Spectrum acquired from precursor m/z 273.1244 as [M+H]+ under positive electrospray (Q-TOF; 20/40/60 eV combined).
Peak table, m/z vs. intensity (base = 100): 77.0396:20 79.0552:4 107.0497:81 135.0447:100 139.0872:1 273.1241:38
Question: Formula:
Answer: C15H16N2O3
Question: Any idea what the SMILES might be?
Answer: c1cc(Cn2cnc(C(C)C)cc2=O)ccc1C(=O)O
